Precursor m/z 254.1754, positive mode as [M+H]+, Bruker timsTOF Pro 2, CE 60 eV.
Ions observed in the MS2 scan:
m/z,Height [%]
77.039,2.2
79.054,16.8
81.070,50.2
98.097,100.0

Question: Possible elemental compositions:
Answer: C14H23NO3 (+1.3 ppm), C12H25F2NS (+2.2 ppm), C8H24N5O2P (+5.4 ppm); 8 CHNOPSFCl formulas within 10 ppm
Question: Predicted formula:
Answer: C14H23NO3
Question: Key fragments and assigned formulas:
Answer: 98.097 C6H12N+; 81.070 C6H9+; 79.054 C6H7+
Question: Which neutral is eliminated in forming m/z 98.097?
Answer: C8H12O3
Question: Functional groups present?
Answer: ester, amide
Question: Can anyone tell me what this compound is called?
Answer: ethyl 1-cyclobutaneamidocyclohexane-1-carboxylate
Question: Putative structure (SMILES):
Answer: CCOC(=O)C1(NC(=O)C2CCC2)CCCCC1
